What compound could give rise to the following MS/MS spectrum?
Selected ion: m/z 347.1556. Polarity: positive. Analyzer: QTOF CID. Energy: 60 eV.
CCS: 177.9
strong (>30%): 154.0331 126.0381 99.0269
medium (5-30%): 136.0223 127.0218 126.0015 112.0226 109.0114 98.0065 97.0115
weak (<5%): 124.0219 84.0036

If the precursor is [M+H]+, then M = 347.1556 - 1.0073 = 346.1483 Da.
Elemental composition C17H22N4O2S (+5.7 ppm, RDBE 9), picked from 65 formulas within 10 ppm.
Going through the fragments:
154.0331 C7H8NOS+, loss of C10H15N3O
136.0223 C7H6NS+, loss of C10H17N3O2
126.0381 C6H8NS+, loss of C11H15N3O2
124.0219 C6H6NS+, loss of C11H17N3O2
112.0226 C5H6NS+, loss of C12H17N3O2
109.0114 C6H5S+, loss of C11H18N4O2
97.0115 C5H5S+, loss of C12H18N4O2
Rough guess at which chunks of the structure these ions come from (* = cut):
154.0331 *C(=O)c1scnc1C(C)C
126.0381 *c1scnc1C(C)C
124.0219 *c1scnc1C(C)C
Final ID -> COc1ccc(N2CCN(C(=O)c3scnc3C(C)C)CC2)nc1 | C17H22N4O2S
